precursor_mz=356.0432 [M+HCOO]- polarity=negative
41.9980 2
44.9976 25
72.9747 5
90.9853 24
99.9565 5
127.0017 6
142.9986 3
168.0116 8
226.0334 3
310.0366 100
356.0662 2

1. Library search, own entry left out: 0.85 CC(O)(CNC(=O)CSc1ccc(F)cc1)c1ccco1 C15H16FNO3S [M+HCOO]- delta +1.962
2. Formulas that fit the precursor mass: C14H14FNO2S2 (0.0 ppm), C11H15F2NO3S2 (-3.7 ppm), C14H9ClF3N3 (+4.1 ppm), C9H14F5NOS2 (+4.2 ppm), C9H9F4N5OS (-4.5 ppm); 37 CHNOPSFCl formulas within 5 ppm
3. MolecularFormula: C14H14FNO2S2
4. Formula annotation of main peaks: 310.0366 C14H13FNO2S2-; 127.0017 C6H4FS-; 72.9747 C2HOS-
5. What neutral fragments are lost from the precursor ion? CH2O2 (formic acid from the adduct) to 310.0366
6. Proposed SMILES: O=C(CSc1ccc(F)cc1)NCC(O)c1ccsc1
7. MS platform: Orbitrap ID-X
8. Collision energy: NCE 20
